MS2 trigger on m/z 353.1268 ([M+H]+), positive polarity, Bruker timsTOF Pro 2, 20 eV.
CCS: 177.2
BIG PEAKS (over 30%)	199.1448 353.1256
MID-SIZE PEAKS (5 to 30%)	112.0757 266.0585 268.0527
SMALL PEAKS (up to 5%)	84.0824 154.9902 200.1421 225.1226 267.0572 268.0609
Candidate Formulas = C17H21ClN2O4 (+1.5 ppm), C15H26ClO5P (-3.2 ppm), C12H22Cl2N6O2 (+4.0 ppm), C14H21FO9 (+7.3 ppm); 90 CHNOPSFCl formulas within 10 ppm
Formula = C17H21ClN2O4
Neutral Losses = C4H9NO (morpholine) to 266.0585
Smiles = O=C(c1c(O)cccc1Cl)N1CCCC(C(=O)N2CCOCC2)C1
